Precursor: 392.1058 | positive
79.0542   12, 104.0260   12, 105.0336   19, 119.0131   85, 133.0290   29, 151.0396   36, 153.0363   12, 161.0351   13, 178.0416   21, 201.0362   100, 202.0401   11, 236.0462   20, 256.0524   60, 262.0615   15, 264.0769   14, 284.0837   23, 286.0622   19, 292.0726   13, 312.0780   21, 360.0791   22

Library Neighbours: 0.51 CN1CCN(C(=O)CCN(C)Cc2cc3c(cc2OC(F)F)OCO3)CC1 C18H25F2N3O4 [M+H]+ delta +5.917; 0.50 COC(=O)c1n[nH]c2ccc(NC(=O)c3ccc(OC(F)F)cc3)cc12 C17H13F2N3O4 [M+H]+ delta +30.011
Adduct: [M+H]+
Formula: C18H15F2N3O5
Fragments: 360.0791 C17H12F2N3O4+, 312.0780 C16H11FN3O3+, 201.0362 C9H7F2O3+, 119.0131 C7H3O2+, 105.0336 C7H5O+
Neutral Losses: CH4O (methanol) to 360.0791
Diagnostic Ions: 105.0336 = benzoyl
Smiles: COC(=O)c1n[nH]c2ccc(NC(=O)c3ccc(OC(F)F)c(OC)c3)cc12
Instrument: Bruker timsTOF Pro 2
Collision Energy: 40 eV
Ccs: 197.2
